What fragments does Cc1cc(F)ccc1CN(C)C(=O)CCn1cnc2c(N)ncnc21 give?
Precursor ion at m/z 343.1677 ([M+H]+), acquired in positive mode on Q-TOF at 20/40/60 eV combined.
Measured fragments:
[77.0392,34]
[103.0547,60]
[123.0610,1000]
[208.1136,130]
[343.1685,600]
CCS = 172.0
